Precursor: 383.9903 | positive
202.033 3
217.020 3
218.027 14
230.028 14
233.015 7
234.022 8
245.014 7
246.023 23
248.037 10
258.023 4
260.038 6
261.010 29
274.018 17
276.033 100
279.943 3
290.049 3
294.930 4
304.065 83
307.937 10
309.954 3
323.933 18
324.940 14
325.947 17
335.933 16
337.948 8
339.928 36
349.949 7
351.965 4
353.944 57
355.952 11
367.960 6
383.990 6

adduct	[M+H]+
formula	C15H14BrNO4S
neutral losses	BrH (hydrogen bromide) to 304.065
smiles	CCOc1cc(C=Cc2ncc(C(=O)O)s2)cc(Br)c1OC
name	2-[2-(3-bromo-5-ethoxy-4-methoxyphenyl)ethenyl]-1,3-thiazole-5-carboxylic acid
instrument	Bruker timsTOF Pro 2
collision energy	40 eV
ccs	188.1
